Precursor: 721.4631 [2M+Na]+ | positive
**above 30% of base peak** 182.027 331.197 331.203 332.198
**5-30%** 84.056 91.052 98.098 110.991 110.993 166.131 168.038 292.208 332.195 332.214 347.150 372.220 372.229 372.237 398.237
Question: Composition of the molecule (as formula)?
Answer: C19H31N3O3
Question: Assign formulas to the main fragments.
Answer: 332.195 C16H27N3NaO3+; 98.098 C6H12N+
Question: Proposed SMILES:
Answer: C1(c2cc(NC(=O)CC3CCOC(C(C)C)C3)n(C)n2)CCCOC1
Question: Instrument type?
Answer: Bruker timsTOF Pro 2
Question: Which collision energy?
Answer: 60 eV
Question: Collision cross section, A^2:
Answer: 264.3
